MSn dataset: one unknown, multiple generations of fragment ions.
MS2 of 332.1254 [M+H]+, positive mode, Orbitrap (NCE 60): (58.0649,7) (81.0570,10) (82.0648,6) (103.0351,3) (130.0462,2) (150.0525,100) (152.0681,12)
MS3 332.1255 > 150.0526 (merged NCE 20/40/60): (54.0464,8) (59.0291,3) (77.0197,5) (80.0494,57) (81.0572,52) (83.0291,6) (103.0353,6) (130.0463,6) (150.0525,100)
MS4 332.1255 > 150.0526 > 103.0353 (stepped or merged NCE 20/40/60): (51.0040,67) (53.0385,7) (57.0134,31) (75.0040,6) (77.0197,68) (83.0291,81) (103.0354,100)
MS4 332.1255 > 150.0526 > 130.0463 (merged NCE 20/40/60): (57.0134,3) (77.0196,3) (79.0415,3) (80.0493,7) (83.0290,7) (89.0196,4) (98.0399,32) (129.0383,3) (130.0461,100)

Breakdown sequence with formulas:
C11H21F3N3O3S+ -(C5H14N2O3S)-> C6H7F3N+ -(CH2FN)-> C5H5F2+
C11H21F3N3O3S+ -(C5H14N2O3S)-> C6H7F3N+ -(FH)-> C6H6F2N+
Elemental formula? C11H20F3N3O3S
Inferred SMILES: CCNC(=O)CN1CC(C(F)(F)F)C(S(=O)(=O)N(C)C)C1
